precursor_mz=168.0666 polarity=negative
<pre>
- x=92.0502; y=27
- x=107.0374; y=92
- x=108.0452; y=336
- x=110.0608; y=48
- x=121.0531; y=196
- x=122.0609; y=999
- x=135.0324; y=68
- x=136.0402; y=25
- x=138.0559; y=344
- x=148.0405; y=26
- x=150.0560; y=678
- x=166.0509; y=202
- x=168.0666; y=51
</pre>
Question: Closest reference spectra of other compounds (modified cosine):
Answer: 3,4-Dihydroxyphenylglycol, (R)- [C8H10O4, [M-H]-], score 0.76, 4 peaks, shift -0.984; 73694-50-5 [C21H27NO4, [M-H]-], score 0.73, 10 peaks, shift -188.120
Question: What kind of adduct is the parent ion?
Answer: [M-H]-
Question: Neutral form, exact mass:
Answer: 169.0739
Question: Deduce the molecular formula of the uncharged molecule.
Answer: C8H11NO3
Question: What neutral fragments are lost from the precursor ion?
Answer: H2O (water) to 150.0560, CH2O (formaldehyde) to 138.0559
Question: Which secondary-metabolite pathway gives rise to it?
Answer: Alkaloids > Nicotinic acid alkaloids
Question: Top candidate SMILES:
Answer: Cc1ncc(CO)c(CO)c1O
Question: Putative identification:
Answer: pyridoxine
Question: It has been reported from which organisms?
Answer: Homo sapiens, Escherichia coli
Question: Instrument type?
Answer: Orbitrap ID-X
Question: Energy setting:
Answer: NCE 30%
